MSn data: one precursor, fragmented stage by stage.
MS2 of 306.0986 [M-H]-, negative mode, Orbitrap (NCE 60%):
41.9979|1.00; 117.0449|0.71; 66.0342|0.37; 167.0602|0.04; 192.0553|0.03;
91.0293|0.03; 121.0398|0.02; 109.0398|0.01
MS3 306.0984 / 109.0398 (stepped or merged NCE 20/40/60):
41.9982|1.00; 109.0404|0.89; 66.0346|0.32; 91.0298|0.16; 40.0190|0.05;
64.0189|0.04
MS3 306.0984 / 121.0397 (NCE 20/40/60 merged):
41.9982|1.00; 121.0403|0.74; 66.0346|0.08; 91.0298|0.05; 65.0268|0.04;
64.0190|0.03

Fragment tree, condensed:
C16H12N5O2-, minus C11H7N3O gives C5H5N2O-
FORMULA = C16H13N5O2
SMILES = Cc1nc(Cn2cccc2C(=O)Nc2cccc(C#N)c2)no1
